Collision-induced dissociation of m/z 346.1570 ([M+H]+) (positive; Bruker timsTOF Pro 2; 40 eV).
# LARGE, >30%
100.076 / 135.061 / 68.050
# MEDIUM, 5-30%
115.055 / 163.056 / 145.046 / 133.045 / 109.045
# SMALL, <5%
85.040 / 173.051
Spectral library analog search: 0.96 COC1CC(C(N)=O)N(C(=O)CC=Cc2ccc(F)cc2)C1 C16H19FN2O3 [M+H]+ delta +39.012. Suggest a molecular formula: C18H20FN3O3. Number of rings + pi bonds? 10. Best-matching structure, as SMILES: c1cccc(F)c1C=CCC(=O)N1CC(OC)CC1c1nc(C)no1.
